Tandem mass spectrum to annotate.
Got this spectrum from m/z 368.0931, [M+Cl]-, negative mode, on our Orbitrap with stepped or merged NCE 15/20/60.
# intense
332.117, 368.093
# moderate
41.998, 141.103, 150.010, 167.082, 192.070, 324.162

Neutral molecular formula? C17H20ClN3O2. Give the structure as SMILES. NC(=O)C1(NC(=O)Cn2ccc3ccc(Cl)cc32)CCCCC1.
